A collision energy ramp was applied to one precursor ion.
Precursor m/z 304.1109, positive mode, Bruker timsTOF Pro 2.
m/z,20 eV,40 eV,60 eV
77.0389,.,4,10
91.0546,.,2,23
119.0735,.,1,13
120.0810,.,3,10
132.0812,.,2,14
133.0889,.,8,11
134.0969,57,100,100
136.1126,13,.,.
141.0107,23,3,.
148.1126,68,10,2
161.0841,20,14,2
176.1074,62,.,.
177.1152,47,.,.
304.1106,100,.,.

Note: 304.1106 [C17H19ClNO2+] is the top peak at low CE, replaced by 134.0969 [C9H12N+] once the energy is high.
Which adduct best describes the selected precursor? [M+H]+. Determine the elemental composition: C17H18ClNO2. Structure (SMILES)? Cc1cc(C)c(NC(=O)COc2ccccc2Cl)c(C)c1.
